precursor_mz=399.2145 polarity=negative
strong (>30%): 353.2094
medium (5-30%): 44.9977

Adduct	[M+HCOO]-
Formula	C19H26N6O
Fragments	353.2094 C19H25N6O-
Smiles	CCc1cc(NC2CCN(CC(=O)NC)CC2)nc(-c2ccncc2)n1
Instrument	Orbitrap ID-X
Collision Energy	NCE 15
